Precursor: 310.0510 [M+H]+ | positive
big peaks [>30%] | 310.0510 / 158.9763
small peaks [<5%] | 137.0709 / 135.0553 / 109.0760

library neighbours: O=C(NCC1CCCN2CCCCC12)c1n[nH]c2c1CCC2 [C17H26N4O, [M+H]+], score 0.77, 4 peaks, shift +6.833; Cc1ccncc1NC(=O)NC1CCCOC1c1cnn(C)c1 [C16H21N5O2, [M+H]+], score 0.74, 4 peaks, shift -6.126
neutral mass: 309.0436
candidate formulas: C14H13Cl2N3O (+0.5 ppm), C9H18ClF2NO2S2 (+0.5 ppm), C9H12FN3O6S (+2.1 ppm); 39 CHNOPSFCl formulas within 5 ppm
formula: C14H13Cl2N3O
precursor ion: C14H14Cl2N3O+
fragments: 158.9763 C7H5Cl2+
rdbe: 9
groups: amide, benzene ring, pyrimidine, aryl chloride
smiles: Cc1ncnc(C(=O)NCc2ccc(Cl)cc2Cl)c1C
instrument: Orbitrap ID-X
collision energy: 20% (normalized)
